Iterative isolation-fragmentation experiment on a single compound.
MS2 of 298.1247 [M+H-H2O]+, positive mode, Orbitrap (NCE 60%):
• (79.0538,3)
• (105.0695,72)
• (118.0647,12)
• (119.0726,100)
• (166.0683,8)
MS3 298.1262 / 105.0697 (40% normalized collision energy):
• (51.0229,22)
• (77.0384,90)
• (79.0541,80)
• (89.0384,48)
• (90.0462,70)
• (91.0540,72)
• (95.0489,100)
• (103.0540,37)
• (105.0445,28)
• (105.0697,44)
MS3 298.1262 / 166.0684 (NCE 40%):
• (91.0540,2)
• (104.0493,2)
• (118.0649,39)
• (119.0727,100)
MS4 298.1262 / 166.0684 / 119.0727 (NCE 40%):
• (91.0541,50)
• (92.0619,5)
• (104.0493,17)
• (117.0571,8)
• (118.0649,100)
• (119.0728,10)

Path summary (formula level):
C18H20NOS+, minus C10H11NOS gives C8H9+
C18H20NOS+, minus C9H8O gives C9H12NS+, minus CH3S gives C8H9N+
Chemical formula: C18H21NO2S
Annotation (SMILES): c1cc(SC)ccc1C(O)CNC(=O)Cc1cccc(C)c1
